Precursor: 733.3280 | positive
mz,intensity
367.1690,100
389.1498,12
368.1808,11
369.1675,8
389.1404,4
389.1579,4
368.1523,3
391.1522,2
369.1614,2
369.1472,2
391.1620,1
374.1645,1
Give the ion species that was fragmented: [2M+H]+
Assigned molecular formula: C18H26N2O4S
Instrument: Bruker timsTOF Pro 2
CE: 20 eV
CCS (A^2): 263.2
